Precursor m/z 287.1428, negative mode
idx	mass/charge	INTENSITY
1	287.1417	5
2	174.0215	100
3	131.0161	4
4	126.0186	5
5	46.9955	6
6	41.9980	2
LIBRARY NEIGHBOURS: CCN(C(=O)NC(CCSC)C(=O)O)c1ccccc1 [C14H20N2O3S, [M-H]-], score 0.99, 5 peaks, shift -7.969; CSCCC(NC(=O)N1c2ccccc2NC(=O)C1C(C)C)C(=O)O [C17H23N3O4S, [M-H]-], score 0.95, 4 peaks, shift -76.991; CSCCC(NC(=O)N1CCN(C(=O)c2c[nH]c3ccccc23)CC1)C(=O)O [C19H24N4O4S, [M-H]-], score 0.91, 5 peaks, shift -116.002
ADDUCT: [M-H]-
NEUTRAL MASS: 288.1508
FORMULA: C13H24N2O3S
FRAGMENTS: 174.0215 C6H8NO3S-, 131.0161 C5H7O2S-, 126.0186 C5H4NO3-, 46.9955 CH3S-
CLASS: Carboxylic acids and derivatives
SMILES: CSCCC(NC(=O)N1CC(C)CC(C)C1)C(=O)O
INSTRUMENT: Orbitrap ID-X
COLLISION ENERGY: NCE 20
